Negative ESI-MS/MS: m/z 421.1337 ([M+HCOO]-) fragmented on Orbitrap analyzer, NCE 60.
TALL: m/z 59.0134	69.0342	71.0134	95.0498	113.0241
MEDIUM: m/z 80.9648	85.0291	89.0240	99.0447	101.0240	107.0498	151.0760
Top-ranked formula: C16H24O10
Connectivity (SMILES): CC1C(O)CC2C(C(=O)O)=COC(OC3OC(CO)C(O)C(O)C3O)C21
Proposed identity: Loganic acid
